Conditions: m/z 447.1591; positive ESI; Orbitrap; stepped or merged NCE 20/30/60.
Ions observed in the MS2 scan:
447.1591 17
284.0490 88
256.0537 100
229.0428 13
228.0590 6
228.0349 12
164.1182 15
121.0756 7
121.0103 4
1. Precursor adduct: [M+H]+
2. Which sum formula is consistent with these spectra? C23H22N6O2S
3. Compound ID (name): 7-METHYL-5-{2-OXO-2-[4-(PYRIDIN-2-YL)PIPERAZIN-1-YL]ETHYL}-2-PHENYL-4H,5H-[1,3]THIAZOLO[4,5-D]PYRIDAZIN-4-ONE
4. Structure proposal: Cc1nn(CC(=O)N2CCN(c3ccccn3)CC2)c(=O)c2nc(-c3ccccc3)sc12
